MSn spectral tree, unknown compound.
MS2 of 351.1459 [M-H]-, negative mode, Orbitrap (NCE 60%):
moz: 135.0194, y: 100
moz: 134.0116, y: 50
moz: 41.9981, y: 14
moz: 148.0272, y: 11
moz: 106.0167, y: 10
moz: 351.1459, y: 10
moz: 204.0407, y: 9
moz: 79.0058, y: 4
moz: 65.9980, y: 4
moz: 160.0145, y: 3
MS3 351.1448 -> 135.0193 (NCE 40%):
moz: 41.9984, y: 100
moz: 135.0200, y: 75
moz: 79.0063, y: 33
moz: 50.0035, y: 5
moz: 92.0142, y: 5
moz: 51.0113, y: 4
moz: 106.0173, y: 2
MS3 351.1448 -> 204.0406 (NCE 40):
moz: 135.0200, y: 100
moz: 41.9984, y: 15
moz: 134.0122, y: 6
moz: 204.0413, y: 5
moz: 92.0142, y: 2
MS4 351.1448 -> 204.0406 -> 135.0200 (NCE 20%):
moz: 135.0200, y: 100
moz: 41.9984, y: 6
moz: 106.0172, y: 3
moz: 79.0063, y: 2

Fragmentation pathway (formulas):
C19H19N4O3- -(C13H16N2O)-> C6H3N2O2-
C19H19N4O3- -(C10H13N)-> C9H6N3O3- -(C3H3NO)-> C6H3N2O2-
What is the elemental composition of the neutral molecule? C19H20N4O3. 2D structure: Cc1cccc(N2CCN(C(=O)c3ccc4oc(=O)[nH]c4n3)CC2)c1C.
